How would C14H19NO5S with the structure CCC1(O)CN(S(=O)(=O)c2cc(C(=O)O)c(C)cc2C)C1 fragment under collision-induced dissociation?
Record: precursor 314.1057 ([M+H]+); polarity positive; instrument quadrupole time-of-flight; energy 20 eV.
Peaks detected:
149.0602 <999>(C9H9O2+) 213.0221 <710>(C9H9O4S+) 296.0956 <369>(C14H18NO4S+) 314.1063 <240>(C14H20NO5S+) 177.0663 <238> 163.0761 <57> 197.0265 <56>(C9H9O3S+) 84.0811 <54>(C5H10N+) 131.0494 <47>(C9H7O+) 82.0652 <44>(C5H8N+) 232.1327 <43> 215.0168 <29> 242.0495 <22>(C10H12NO4S+)
Ion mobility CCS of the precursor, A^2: 170.7
